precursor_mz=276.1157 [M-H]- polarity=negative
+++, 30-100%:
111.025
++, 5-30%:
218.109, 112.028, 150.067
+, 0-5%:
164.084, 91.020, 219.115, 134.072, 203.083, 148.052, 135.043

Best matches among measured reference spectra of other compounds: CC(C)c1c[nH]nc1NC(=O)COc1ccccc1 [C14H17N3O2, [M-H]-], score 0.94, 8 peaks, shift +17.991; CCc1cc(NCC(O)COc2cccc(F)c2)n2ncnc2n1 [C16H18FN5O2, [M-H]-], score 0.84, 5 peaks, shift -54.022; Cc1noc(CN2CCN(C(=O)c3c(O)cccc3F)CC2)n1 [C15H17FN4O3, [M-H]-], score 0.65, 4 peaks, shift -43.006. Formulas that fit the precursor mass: C14H16FN3O2 (+1.2 ppm), C9H17ClFN7 (+4.2 ppm), C12H15F4N3 (+10.0 ppm); 18 CHNOPSFCl formulas within 10 ppm. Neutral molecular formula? C14H16FN3O2. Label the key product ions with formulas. 218.109 C12H13FN3-, 150.067 C7H8N3O-, 111.025 C6H4FO-. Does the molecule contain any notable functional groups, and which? amide, benzene ring, pyrazole, aryl fluoride. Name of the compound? 2-(4-fluorophenoxy)-N-[3-(propan-2-yl)-1H-pyrazol-5-yl]acetamide. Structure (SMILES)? c1(NC(=O)COc2ccc(F)cc2)cc(C(C)C)n[nH]1. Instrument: Bruker timsTOF Pro 2. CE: 40 eV. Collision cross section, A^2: 169.1.
